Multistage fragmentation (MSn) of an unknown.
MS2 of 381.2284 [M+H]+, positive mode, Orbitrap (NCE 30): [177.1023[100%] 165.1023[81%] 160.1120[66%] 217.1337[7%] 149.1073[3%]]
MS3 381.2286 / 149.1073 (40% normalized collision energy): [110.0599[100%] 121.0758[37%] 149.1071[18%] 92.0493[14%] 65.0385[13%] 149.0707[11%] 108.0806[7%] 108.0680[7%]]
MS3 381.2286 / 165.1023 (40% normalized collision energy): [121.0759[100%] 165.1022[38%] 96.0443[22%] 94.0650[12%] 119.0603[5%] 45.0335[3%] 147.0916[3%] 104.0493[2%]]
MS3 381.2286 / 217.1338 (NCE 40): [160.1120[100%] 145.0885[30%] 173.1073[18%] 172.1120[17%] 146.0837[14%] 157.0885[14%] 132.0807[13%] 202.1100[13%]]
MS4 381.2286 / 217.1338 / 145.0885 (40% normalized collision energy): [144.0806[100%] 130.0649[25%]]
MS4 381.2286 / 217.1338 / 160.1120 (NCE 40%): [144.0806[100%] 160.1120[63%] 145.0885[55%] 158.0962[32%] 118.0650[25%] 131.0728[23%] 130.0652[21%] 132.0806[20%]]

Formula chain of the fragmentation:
C22H29N4O2+, minus C13H16N2O2 gives C9H13N2+
C22H29N4O2+, minus C13H16N2O gives C9H13N2O+
C22H29N4O2+, minus C9H12N2O gives C13H17N2O+, minus C3H6NO gives C10H11N+
C22H29N4O2+, minus C9H12N2O gives C13H17N2O+, minus C2H3NO gives C11H14N+
formula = C22H28N4O2
smiles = c1(N(C)C)ccc(C2(C(=O)NCc3cccnc3N3CCOCC3)CC2)cc1
